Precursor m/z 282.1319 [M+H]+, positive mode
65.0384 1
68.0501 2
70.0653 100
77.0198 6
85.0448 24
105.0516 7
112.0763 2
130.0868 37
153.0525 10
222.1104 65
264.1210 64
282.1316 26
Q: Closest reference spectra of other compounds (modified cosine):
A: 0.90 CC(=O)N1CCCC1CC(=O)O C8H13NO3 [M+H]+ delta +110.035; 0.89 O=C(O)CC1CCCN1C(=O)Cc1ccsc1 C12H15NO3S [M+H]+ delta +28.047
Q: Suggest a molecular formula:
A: C12H18F3NO3
Q: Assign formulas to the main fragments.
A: 264.1210 C12H17F3NO2+; 222.1104 C10H15F3NO+; 70.0653 C4H8N+
Q: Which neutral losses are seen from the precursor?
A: H2O (water) to 264.1210; C2H4O2 (acetic acid) to 222.1104
Q: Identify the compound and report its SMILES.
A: CC(C)(CC(=O)N1CCCC1CC(=O)O)C(F)(F)F
Q: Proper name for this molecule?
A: 2-[1-(4,4,4-trifluoro-3,3-dimethylbutanoyl)pyrrolidin-2-yl]acetic acid
Q: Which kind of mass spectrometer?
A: Bruker timsTOF Pro 2
Q: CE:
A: stepped 20/40/60 eV
Q: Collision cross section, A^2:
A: 154.0
